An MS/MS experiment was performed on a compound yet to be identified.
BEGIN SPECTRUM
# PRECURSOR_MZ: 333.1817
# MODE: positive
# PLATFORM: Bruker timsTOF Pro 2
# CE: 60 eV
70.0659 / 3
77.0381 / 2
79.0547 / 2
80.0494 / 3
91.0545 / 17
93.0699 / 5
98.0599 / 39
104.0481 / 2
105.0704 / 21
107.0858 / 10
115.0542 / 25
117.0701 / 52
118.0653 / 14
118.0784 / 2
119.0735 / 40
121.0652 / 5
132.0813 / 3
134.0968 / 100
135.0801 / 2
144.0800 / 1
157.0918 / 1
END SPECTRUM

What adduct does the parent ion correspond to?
[M+H]+
Formula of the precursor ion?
C18H25N2O4+
Proposed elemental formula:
C18H24N2O4
double_bond_equivalents:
8
What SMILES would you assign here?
CCOC(=O)C(Cc1ccc(C)cc1)NC(=O)C1CCCC(=O)N1
